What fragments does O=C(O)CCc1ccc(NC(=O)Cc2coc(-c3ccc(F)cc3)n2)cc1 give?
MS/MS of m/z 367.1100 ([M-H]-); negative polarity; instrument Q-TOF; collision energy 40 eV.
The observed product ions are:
120.0827 228
146.0605 349 C9H8NO-
164.0693 58
174.0355 495
190.0506 133 C10H8NO3-
202.0326 504 C11H5FNO2-
219.0557 221
281.1126 51
295.0885 84 C17H12FN2O2-
308.0954 512
321.1040 131 C19H14FN2O2-
367.1099 999 C20H16FN2O4-
CCS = 196.6
